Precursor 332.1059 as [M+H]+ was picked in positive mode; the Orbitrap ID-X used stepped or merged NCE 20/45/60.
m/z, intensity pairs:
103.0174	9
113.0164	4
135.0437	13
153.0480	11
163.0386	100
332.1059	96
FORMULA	C16H17N3O3S
RDBE	10
SMILES	COC(=O)c1ccc(C(=O)NC2CCN(c3nccs3)C2)cc1
